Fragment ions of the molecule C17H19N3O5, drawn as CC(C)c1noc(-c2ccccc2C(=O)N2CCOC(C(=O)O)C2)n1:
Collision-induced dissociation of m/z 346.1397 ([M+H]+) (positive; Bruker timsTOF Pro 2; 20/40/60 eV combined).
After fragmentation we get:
strong (>30%): 173.0356 [C9H5N2O2+]
medium (5-30%): 90.0351 [C6H4N+] 102.0350 [C7H4N+] 130.0295 [C8H4NO+] 215.0824 [C12H11N2O2+] 346.1409 [C17H20N3O5+]
weak (<5%): 117.0458 [C7H5N2+]
